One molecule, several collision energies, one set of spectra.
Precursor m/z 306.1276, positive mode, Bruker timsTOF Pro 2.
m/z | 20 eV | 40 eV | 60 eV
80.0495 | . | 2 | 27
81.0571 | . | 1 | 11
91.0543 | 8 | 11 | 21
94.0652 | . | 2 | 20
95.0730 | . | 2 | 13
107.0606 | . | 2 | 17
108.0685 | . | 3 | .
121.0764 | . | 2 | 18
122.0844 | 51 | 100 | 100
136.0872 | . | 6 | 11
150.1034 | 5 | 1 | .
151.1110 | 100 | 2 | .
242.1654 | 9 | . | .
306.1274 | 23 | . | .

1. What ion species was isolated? [M+H]+
2. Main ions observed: 136.0872 C7H10N3+, 122.0844 C7H10N2+, 121.0764 C7H9N2+, 107.0606 C6H7N2+, 94.0652 C6H8N+, 91.0543 C7H7+
3. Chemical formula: C15H19N3O2S
4. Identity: N-[2-(dimethylamino)-6-methylpyridin-3-yl]-1-phenylmethanesulfonamide
5. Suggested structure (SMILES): c1ccc(CS(=O)(=O)Nc2ccc(C)nc2N(C)C)cc1
